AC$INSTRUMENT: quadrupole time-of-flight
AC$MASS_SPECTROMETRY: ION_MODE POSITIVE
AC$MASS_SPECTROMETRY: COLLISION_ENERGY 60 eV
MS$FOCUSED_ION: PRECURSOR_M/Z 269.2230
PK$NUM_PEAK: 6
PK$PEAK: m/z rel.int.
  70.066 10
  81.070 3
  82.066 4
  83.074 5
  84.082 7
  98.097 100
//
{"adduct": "[M+H]+", "formula": "C15H28N2O2", "name": "2-[cyclopropyl(ethyl)amino]-N-{[(2R,3R)-2-(propan-2-yl)oxolan-3-yl]methyl}acetamide", "smiles": "CCN(CC(=O)NCC1CCOC1C(C)C)C1CC1"}
